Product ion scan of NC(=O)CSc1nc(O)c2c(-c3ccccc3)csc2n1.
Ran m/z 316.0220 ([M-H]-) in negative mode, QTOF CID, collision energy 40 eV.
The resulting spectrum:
298.9958;3 (C14H7N2O2S2-)
273.0167;35 (C13H9N2OS2-)
271.0017;29 (C13H7N2OS2-)
259.0005;3 (C12H7N2OS2-)
242.0399;88
240.0368;10
227.0286;23 (C12H7N2OS-)
200.0177;100
199.0341;23 (C11H7N2S-)
198.0254;3 (C11H6N2S-)
184.0227;17
174.0379;5
172.0227;4
133.0122;16
Collision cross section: 245.2
